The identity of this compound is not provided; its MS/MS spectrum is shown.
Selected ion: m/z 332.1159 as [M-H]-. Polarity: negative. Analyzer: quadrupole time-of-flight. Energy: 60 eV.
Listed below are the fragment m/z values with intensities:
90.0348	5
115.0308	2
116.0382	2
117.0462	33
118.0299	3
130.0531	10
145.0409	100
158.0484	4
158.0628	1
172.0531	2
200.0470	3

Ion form [M-H]-; neutral M computed as 332.1159 + 1.0073 = 333.1232.
Accurate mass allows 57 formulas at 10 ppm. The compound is C18H15N5O2 (+1.8 ppm, 14 rings plus double bonds).
What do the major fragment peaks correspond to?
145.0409 C8H5N2O-, loss of C10H9N3O
130.0531 C8H6N2-, loss of C10H8N3O2
117.0462 C7H5N2-, loss of C11H9N3O2
Cleaved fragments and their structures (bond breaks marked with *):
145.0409 *c1n[nH]c2ccccc2c1=O
130.0531 *Cc1ccc2[nH]ncc2c1
117.0462 *c1ccc2[nH]ncc2c1
Everything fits c12ccccc1[nH]nc(C(=O)NCCc1ccc3[nH]ncc3c1)c2=O, a C18H15N5O2 molecule.
